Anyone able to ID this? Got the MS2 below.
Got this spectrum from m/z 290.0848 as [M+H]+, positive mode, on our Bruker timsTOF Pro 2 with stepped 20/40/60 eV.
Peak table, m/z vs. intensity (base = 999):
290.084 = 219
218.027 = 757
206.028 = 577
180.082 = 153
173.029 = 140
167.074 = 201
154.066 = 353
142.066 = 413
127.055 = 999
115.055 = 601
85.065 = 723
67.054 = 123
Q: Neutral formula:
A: C15H15NO3S
Q: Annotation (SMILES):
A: c1ccc2c3c(cccc13)N(CC1CCCO1)S2(=O)=O
Q: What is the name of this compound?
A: 3-[(oxolan-2-yl)methyl]-2lambda6-thia-3-azatricyclo[6.3.1.0,4,12]dodeca-1(12),4,6,8,10-pentaene-2,2-dione
